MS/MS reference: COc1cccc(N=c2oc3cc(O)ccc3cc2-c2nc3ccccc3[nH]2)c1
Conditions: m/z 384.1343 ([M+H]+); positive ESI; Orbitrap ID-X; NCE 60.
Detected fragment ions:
[(250.0738; 34); (251.0808; 46); (260.0809; 31) "C16H10N3O+"; (352.1075; 100) "C22H14N3O2+"; (368.1031; 46) "C22H14N3O3+"]
